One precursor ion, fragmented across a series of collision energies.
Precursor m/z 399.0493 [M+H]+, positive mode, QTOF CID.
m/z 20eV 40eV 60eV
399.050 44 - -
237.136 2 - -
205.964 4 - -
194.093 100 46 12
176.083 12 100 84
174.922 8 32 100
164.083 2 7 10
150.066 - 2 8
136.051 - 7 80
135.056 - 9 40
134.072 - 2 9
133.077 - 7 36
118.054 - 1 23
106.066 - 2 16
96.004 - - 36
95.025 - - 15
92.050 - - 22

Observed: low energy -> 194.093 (C9H12N3O2+) base peak; high energy -> 174.922 (C5H4BrS+) base peak.
- Identify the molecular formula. C15H19BrN4O2S
- Canonical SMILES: CN(Cc1ccc(Br)s1)C(=O)Nc1cc(C2CCCO2)nn1C
